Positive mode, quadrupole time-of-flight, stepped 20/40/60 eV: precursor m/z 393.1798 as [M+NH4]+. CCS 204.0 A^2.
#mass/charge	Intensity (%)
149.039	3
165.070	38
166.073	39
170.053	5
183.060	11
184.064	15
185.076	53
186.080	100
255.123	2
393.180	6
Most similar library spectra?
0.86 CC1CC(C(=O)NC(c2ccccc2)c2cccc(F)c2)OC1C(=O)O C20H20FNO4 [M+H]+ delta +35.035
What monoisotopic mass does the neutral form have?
375.1462
Formula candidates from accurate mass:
C18H22ClN5O2 (-0.6 ppm), C11H24F3N7S2 (-7.2 ppm), C13H19F6N5O (-9.1 ppm); 90 CHNOPSFCl formulas within 10 ppm
Suggest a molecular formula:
C18H22ClN5O2
Label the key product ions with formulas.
186.080 C8H13ClN3+; 184.064 C8H11ClN3+
Elucidated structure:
C1(Cn2cc(Cl)cn2)CC(O)C(NC(=O)c2cnc3c(n2)CCCC3)C1
